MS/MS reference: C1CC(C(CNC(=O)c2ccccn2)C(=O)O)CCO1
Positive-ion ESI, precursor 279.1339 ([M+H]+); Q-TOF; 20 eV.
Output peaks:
139.076 100 C8H11O2+
95.050 74 C6H7O+
261.124 71 C14H17N2O3+
135.056 47 C7H7N2O+
95.086 12 C7H11+
279.135 11 C14H19N2O4+
106.029 5 C6H4NO+
123.056 5 C6H7N2O+
97.065 4 C6H9O+
93.070 3 C7H9+
157.086 2 C8H13O3+
233.129 2 C13H17N2O2+
CCS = 167.1
